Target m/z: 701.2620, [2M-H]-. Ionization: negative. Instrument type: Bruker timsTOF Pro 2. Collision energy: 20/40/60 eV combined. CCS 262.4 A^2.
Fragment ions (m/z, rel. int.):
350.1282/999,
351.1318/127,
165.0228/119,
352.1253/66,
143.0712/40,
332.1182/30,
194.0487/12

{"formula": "C17H22ClN3O3", "smiles": "c1(CNCC(C(=O)O)C2CCOCC2)nc2ccc(Cl)cc2n1C"}
